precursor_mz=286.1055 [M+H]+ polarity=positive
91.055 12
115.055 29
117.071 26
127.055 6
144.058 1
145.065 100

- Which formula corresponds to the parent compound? C14H14F3NO2
- Main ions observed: 127.055 C10H7+
- Any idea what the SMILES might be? C(C)(c1cc2ccccc2o1)N(C)C(=O)CC(F)(F)F
- What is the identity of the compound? N-[1-(1-benzofuran-2-yl)ethyl]-3,3,3-trifluoro-N-methylpropanamide
- Which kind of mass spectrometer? Bruker timsTOF Pro 2
- Energy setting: 20/40/60 eV combined
- Collision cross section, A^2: 232.9
